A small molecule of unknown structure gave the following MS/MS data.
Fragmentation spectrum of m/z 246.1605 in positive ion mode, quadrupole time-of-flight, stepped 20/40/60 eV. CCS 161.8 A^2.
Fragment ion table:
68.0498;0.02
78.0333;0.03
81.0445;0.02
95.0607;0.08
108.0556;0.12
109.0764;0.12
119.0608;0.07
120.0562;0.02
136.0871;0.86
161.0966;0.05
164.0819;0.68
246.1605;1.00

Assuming [M+H-CH3OH]+, subtracting the adduct gives 246.1605 + 31.0189 = 277.1794 Da for the neutral.
7 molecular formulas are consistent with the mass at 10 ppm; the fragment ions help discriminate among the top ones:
C15H23N3O2 +1.5 ppm, 100%
C12H24FN3O3 -2.6 ppm, 12%
C13H28NO3P -4.5 ppm, 1%
C8H20FN9O +7.0 ppm, 93%
Fragment-based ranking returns C15H23N3O2; error = +1.5 ppm, RDBE = 6.
Subformula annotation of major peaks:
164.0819 C8H10N3O+, loss of C6H10
136.0871 C7H10N3+, loss of C7H10O
119.0608 C7H7N2+, loss of C7H13NO
109.0764 C6H9N2+, loss of C8H11NO
108.0556 C5H6N3+, loss of C9H14O
95.0607 C5H7N2+, loss of C9H13NO
78.0333 C5H4N+, loss of C9H16N2O
Substructures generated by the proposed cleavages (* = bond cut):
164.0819 *C1CC1C(=O)Nc1cc(C)n(*)n1
Solution: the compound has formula C15H23N3O2 and SMILES COC1CC1C(=O)Nc1cc(C)n(C2CCCCC2)n1.
